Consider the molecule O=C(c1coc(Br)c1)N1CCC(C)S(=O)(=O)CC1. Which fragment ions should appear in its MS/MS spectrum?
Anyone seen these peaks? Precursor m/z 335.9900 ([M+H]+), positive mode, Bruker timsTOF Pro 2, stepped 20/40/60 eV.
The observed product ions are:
172.9234 ... 100 <C5H2BrO2+>; 116.9337 ... 20 <C3H2Br+>; 144.9284 ... 18 <C4H2BrO+>; 335.9906 ... 11 <C11H15BrNO4S+>
